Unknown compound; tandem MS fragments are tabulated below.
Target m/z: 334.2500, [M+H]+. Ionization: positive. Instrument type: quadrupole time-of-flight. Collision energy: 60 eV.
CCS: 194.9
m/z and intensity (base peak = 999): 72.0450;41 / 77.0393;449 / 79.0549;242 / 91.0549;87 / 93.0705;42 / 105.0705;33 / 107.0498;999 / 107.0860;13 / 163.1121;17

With [M+H]+ as the ion type, we get M = 334.2500 - 1.0073 = 333.2427.
A 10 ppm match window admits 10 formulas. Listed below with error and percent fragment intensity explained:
C16H32FN3O3 -0.1 ppm, 98%
C12H31N9S +1.2 ppm, 68%
C19H31N3O2 +3.3 ppm, 100%
C14H32ClN7 +5.9 ppm, 53%
Result: C19H31N3O2 (+3.3 ppm, RDBE 6). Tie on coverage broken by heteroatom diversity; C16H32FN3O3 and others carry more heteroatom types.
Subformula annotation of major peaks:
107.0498 C7H7O+, loss of C12H25N3O
105.0705 C8H9+, loss of C11H23N3O2
93.0705 C7H9+, loss of C12H23N3O2
91.0549 C7H7+, loss of C12H25N3O2; benzyl/tropylium
79.0549 C6H7+, loss of C13H25N3O2
77.0393 C6H5+, loss of C13H27N3O2; phenyl
72.0450 C3H6NO+, loss of C16H26N2O
Proposed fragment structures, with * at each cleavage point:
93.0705 *Cc1cccc(*)c1
91.0549 *Cc1cccc(*)c1
79.0549 *c1cccc(*)c1
77.0393 *c1cccc(*)c1
The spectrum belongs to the C19H31N3O2 compound C1(NC(=O)N(C)C)CCCN(Cc2cccc(OCC(C)C)c2)C1.
